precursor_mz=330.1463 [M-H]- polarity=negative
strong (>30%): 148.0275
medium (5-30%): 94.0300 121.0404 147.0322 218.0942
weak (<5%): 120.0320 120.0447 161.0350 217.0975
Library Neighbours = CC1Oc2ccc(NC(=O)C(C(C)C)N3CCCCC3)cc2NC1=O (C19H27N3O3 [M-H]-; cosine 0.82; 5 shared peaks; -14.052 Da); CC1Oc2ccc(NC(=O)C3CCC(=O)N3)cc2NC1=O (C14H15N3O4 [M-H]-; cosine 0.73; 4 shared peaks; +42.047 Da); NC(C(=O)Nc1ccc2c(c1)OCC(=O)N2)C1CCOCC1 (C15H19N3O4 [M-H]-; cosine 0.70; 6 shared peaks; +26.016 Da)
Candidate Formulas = C17H21N3O4 (+1.1 ppm), C14H28ClF2NOS (-3.8 ppm), C11H22N7O3P (+4.2 ppm), C15H20F3N3O2 (+8.5 ppm); 45 CHNOPSFCl formulas within 10 ppm
Formula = C17H21N3O4
Smiles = CC(C)C(=O)N1CCCC1C(=O)Nc1ccc2c(c1)NC(=O)CO2
Name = 1-(2-methylpropanoyl)-N-(3-oxo-3,4-dihydro-2H-1,4-benzoxazin-6-yl)pyrrolidine-2-carboxamide
Instrument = Bruker timsTOF Pro 2
Collision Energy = 60 eV
Ccs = 183.5
